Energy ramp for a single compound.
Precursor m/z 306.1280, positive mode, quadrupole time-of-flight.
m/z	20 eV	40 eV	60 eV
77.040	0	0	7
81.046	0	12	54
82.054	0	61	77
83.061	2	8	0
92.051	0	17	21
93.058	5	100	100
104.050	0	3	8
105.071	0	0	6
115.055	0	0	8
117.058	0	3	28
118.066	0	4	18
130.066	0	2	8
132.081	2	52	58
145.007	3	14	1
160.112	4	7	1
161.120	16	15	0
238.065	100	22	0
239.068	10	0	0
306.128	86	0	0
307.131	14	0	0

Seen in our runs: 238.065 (C10H12N3O2S+) tops the low-energy scan, 93.058 (C6H7N+) tops the high-energy scan.
1. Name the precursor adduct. [M+H]+
2. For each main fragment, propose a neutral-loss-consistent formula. 238.065 C10H12N3O2S+; 161.120 C11H15N+; 145.007 C4H5N2O2S+; 132.081 C9H10N+; 118.066 C8H8N+; 117.058 C8H7N+; 93.058 C6H7N+; 92.051 C6H6N+
3. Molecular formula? C15H19N3O2S
4. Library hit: N-cyclopentyl-1-methyl-N-phenyl-1H-pyrazole-4-sulfonamide
5. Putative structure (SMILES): Cn1cc(S(=O)(=O)N(c2ccccc2)C2CCCC2)cn1
